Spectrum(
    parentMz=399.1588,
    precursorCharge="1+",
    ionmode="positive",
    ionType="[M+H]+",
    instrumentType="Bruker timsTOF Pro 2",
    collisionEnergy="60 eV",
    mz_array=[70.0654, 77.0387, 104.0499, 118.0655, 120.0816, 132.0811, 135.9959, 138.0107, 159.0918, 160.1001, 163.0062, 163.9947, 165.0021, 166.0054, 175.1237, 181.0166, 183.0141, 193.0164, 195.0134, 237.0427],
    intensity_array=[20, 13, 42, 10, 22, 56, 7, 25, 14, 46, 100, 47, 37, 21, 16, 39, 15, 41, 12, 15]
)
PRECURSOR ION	C21H24ClN4O2+
FORMULA	C21H23ClN4O2
SMILES	c1cc2ncn(CC(O)CN3CCN(c4ccccc4)CC3)c(=O)c2cc1Cl
NAME	6-chloro-3-[2-hydroxy-3-(4-phenylpiperazin-1-yl)propyl]-3,4-dihydroquinazolin-4-one
